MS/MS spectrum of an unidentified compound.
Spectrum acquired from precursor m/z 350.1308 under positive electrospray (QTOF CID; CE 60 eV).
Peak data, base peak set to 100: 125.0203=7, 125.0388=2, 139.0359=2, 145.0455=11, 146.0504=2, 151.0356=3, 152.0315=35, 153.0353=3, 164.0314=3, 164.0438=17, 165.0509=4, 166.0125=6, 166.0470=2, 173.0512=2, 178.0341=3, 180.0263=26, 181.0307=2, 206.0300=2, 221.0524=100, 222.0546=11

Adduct [M+H]+ -> M = 350.1308 - 1.0073 = 349.1235 Da
Of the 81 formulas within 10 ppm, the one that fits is C17H17F2N3O3 (-0.8 ppm, RDBE 10).
Annotated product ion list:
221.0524 C11H7F2N2O+, loss of C6H11NO2
178.0341 C9H4F2N2+, loss of C8H14NO3
164.0314 C9H4F2N+, loss of C8H14N2O3
Interpreted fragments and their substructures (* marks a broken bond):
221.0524 *C(=O)c1cn(C)nc1-c1ccc(F)cc1F
178.0341 *c1cn(*)nc1-c1ccc(F)cc1F
Final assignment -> 1-[3-(2,4-difluorophenyl)-1-methyl-1H-pyrazole-4-carbonyl]piperidine-4-carboxylic acid, C17H17F2N3O3, Cn1cc(C(=O)N2CCC(C(=O)O)CC2)c(-c2ccc(F)cc2F)n1
